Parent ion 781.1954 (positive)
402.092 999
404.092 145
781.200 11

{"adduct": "[2M+Na]+", "formula": "C17H21N3O3S2", "instrument": "Bruker timsTOF Pro 2", "collision_energy": "stepped 20/40/60 eV", "ccs": "273.0"}
